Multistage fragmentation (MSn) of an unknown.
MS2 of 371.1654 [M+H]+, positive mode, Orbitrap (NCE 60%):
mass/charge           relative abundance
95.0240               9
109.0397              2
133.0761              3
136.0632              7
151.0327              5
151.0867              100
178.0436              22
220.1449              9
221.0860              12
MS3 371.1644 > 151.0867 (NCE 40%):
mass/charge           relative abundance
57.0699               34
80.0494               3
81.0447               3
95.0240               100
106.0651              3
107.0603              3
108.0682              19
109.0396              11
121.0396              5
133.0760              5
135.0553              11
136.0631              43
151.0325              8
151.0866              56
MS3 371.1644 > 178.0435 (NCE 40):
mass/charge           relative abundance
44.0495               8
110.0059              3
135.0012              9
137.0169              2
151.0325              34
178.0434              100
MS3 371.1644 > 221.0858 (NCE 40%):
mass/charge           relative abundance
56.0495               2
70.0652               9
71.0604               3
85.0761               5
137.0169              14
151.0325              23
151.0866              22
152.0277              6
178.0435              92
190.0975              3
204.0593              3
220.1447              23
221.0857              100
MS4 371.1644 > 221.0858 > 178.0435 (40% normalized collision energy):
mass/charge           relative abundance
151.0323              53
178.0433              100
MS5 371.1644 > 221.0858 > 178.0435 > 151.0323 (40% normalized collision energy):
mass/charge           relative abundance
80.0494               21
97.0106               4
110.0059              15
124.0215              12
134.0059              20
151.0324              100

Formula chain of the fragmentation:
C18H23N6OS+ -(C10H12N4S)-> C8H11N2O+
C18H23N6OS+ -(C10H15N3O)-> C8H8N3S+
C18H23N6OS+ -(C8H10N2O)-> C10H13N4S+ -(C2H5N)-> C8H8N3S+ -(CHN)-> C7H7N2S+
1. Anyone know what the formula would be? C18H22N6OS
2. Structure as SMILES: CC(C)(C)c1[nH]ncc1C(=O)N1CCN(c2ncnc3sccc23)CC1
